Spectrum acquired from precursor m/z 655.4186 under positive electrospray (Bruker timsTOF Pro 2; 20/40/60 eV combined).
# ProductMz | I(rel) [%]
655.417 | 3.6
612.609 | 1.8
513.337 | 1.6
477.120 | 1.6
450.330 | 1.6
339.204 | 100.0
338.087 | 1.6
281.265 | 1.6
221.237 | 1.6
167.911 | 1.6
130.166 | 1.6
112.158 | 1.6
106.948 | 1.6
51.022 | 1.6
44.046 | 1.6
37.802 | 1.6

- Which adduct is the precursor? [2M+Na]+
- Calculate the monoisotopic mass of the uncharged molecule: 316.2151
- Which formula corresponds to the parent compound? C19H28N2O2
- Top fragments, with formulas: 339.204 C19H28N2NaO2+
- In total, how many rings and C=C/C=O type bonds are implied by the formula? 7
- Translate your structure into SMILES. O=C(NC1CCCCC1)N1CCC(CO)(c2ccccc2)CC1
- Name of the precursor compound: N-cyclohexyl-4-(hydroxymethyl)-4-phenylpiperidine-1-carboxamide
